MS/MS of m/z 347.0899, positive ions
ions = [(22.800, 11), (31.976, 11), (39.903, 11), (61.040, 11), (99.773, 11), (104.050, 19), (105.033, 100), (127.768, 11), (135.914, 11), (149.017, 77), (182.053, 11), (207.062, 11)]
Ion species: [M+H]+
Formula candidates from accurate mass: C22H15FOS (-0.4 ppm), C14H17ClF2N4S (-1.2 ppm), C14H19FN2O3S2 (+1.5 ppm), C11H17F3N2O5S (+4.6 ppm); 109 CHNOPSFCl formulas within 10 ppm
Provide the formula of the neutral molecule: C14H19FN2O3S2
Formula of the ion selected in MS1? C14H20FN2O3S2+
Deduced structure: C1(C(=O)NC(C)CC)CSCN1S(=O)(=O)c1ccccc1F
Instrument: Bruker timsTOF Pro 2
CE: 60 eV
CCS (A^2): 251.6
